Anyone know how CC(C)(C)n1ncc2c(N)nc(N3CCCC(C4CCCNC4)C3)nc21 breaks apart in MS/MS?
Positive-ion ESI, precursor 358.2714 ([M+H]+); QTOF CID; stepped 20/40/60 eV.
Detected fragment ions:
peak	mz	Abundance (%)	Ion
1	134.047	3	C5H4N5+
2	151.074	6
3	152.144	10	C10H18N+
4	163.073	10	C6H7N6+
5	177.090	5	C7H9N6+
6	189.089	3	C8H9N6+
7	203.104	2	C9H11N6+
8	217.121	3	C10H13N6+
9	302.210	76	C15H24N7+
10	358.272	100	C19H32N7+
